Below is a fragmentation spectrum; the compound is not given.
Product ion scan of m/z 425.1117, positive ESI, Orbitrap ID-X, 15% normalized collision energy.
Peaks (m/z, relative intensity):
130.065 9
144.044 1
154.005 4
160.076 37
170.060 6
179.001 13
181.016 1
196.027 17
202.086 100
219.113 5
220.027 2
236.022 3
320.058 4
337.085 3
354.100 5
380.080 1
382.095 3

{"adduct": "[M+H]+", "neutral_mass": "424.1051", "fragments": "219.113 C12H15N2O2+, 202.086 C12H12NO2+, 170.060 C11H8NO+, 160.076 C10H10NO+, 130.065 C9H8N+", "formula": "C20H17ClN6O3", "smiles": "COC(=O)C(Cc1c[nH]c2ccccc12)NC(=O)c1ccc(Cl)cc1-n1cnnn1"}
